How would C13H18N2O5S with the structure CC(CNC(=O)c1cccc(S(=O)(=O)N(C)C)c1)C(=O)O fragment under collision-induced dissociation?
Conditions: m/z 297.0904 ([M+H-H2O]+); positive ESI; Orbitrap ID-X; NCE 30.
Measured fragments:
mass/charge,Abundance
41.039,0.06
61.010,0.09
69.033,0.43
79.021,0.11
105.033,0.04
168.995,0.15
212.037,1.00
218.973,0.16
